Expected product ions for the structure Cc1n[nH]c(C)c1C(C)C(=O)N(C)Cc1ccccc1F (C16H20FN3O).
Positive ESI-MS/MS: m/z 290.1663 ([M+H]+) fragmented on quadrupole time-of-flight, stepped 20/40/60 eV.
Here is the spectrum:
[68.050|5 "C4H6N+", 82.065|5 "C5H8N+", 83.029|8, 83.073|7 "C5H9N+", 109.045|66 "C7H6F+", 123.092|63 "C7H11N2+", 290.167|100 "C16H21FN3O+"]
Ion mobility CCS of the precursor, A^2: 169.2
